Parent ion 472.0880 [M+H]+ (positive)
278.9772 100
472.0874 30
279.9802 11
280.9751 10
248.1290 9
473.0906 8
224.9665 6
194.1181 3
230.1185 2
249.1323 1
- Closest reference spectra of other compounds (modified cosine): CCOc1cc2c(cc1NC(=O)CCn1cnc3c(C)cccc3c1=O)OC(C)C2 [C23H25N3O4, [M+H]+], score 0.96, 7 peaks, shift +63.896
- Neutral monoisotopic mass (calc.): 471.0794
- Suggest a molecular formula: C22H22BrN3O4
- Translate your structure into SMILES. CCOc1cc2c(cc1NC(=O)CCn1cnc3ccc(Br)cc3c1=O)OC(C)C2
- MS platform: Bruker timsTOF Pro 2
- Which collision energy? 20 eV
- Collision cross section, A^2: 211.4
